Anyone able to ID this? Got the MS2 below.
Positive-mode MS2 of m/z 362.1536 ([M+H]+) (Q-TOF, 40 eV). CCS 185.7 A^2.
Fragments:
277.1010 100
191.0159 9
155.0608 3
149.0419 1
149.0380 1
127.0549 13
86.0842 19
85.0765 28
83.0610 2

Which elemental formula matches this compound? C18H23N3O3S
SMILES: CC(C)(N)C(=O)N1CCN(S(=O)(=O)c2ccc3ccccc3c2)CC1
